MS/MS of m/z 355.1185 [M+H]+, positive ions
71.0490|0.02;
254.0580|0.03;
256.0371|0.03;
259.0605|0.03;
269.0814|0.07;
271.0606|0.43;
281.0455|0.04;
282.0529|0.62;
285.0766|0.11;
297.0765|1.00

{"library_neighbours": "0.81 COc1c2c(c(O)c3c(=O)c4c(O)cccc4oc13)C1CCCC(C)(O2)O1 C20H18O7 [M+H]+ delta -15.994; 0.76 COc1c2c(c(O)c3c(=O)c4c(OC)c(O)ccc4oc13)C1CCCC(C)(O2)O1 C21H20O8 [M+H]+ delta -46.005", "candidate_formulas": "C13H24ClFN4S2 (-0.8 ppm), C13H16ClFN8O (-2.1 ppm), C20H18O6 (+2.5 ppm), C16H22F4S2 (+3.7 ppm); 49 CHNOPSFCl formulas within 5 ppm", "formula": "C20H18O6", "precursor_ion": "C20H19O6+", "smiles": "COc1cccc2oc3cc4c(c(O)c3c(=O)c12)C1CCCC(C)(O4)O1", "name": "Chaetoxanthone B", "instrument": "Orbitrap ID-X", "collision_energy": "45% (normalized)"}
